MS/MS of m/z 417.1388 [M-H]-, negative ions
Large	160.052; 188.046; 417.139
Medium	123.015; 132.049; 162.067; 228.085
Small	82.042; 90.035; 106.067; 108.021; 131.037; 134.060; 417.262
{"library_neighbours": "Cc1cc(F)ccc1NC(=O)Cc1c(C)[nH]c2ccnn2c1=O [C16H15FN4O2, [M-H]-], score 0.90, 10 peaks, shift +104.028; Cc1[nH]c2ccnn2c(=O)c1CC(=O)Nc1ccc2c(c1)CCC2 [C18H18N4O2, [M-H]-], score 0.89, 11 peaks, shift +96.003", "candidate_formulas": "C23H22N4O2S (-0.6 ppm), C17H21F3N4O5 (-0.8 ppm), C26H18N4O2 (+7.4 ppm), C18H20F2N8S (-9.3 ppm); 188 CHNOPSFCl formulas within 10 ppm", "formula": "C23H22N4O2S", "precursor_ion": "C23H21N4O2S-", "fragments": "228.085 C14H14NS-, 188.046 C9H6N3O2-, 162.067 C8H8N3O-, 160.052 C8H6N3O-, 123.015 C6H5NS-", "rdbe": "15", "smiles": "Cc1cc(C)ccc1Sc1ccc(NC(=O)Cc2c(C)[nH]c3ccnn3c2=O)cc1", "instrument": "Bruker timsTOF Pro 2", "collision_energy": "20/40/60 eV combined", "ccs": "212.8"}
